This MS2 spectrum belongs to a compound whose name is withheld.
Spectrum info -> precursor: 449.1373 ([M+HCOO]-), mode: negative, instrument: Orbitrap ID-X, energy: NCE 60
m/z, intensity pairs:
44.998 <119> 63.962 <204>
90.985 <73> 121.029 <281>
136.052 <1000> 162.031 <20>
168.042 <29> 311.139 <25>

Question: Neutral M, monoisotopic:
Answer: 404.1406
Question: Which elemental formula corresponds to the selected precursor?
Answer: C21H25N2O7S-
Question: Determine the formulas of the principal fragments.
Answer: 136.052 C8H8O2-, 121.029 C7H5O2-, 90.985 C2H3O2S-, 63.962 O2S-
Question: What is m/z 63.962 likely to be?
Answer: O2S-
Question: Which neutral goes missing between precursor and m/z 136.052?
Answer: C13H17N2O5S
Question: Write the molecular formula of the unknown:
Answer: C20H24N2O5S
Question: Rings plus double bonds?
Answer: 10
Question: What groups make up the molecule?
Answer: amide; methoxy; aniline nitrogen; sulfonamide; benzene ring
Question: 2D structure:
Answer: COc1ccc(CC(=O)Nc2cc(N3CCCS3(=O)=O)ccc2C)cc1OC
